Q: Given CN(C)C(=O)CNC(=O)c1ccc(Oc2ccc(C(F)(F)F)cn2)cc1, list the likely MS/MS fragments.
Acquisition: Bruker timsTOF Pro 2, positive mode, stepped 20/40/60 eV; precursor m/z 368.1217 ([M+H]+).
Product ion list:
large at m/z 266.044	238.048.
medium at m/z 323.064	218.042.
small at m/z 146.022	141.058	190.047	210.053.
